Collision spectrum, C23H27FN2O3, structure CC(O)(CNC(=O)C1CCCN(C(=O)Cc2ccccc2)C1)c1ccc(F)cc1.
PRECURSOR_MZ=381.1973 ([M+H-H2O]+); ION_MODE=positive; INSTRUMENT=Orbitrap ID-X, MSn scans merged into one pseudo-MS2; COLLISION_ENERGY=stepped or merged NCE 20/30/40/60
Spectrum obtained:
41.0386 101
42.0339 39
56.0495 74
65.0385 50
69.0699 124
84.0808 999
91.0542 378
112.0757 918
123.0606 42
152.0873 46
202.1226 350
230.1178 732
245.1449 145
263.1553 219
280.1004 39
381.1969 344
